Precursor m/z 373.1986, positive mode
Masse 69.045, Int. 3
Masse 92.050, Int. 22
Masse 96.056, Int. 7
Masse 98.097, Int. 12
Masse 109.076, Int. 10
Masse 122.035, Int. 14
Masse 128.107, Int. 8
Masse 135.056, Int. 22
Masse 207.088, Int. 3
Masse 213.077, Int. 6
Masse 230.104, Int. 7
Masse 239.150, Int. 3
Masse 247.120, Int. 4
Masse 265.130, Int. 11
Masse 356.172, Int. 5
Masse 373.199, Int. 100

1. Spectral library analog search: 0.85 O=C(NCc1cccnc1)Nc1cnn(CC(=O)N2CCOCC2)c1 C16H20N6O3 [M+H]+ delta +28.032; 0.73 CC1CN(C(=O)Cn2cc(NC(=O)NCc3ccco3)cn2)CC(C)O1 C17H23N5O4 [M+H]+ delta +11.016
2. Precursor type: [M+H]+
3. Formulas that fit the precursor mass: C17H32Cl2F2N2 (+0.7 ppm), C18H24N6O3 (+0.9 ppm), C13H25ClN10O (+3.2 ppm), C15H25F5N4O (-9.5 ppm); 70 CHNOPSFCl formulas within 10 ppm
4. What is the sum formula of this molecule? C18H24N6O3
5. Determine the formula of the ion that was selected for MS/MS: C18H25N6O3+
6. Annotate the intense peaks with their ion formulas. 265.130 C12H17N4O3+; 135.056 C7H7N2O+; 122.035 C5H4N3O+; 98.097 C6H12N+; 92.050 C6H6N+
7. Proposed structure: CC1CN(C(=O)Cn2cc(NC(=O)NCc3cccnc3)cn2)CC(C)O1
8. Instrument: Bruker timsTOF Pro 2
9. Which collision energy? 20/40/60 eV combined
10. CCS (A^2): 190.2
